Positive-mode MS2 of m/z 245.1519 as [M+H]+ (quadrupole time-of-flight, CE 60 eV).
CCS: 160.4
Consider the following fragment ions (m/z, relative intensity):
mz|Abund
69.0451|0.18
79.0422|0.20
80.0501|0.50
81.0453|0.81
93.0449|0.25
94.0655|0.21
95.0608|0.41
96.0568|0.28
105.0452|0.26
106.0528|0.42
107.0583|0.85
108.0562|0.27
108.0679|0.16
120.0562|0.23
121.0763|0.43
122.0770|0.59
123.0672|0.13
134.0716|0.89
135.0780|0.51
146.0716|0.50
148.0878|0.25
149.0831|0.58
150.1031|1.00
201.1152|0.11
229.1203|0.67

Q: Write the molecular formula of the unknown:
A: C12H16N6
Q: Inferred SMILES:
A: CC(C)c1nccc(N2CCn3ncnc3C2)n1
